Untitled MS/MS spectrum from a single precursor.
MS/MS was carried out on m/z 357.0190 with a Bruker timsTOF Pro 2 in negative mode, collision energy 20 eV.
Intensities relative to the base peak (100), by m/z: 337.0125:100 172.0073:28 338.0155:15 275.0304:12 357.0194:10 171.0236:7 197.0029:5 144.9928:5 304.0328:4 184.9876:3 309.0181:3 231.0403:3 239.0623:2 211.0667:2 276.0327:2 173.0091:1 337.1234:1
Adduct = [M-H]-
Formula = C14H12F2N2O3S2
Smiles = NS(=O)(=O)c1ccc(NC(=O)CSc2ccc(F)cc2F)cc1
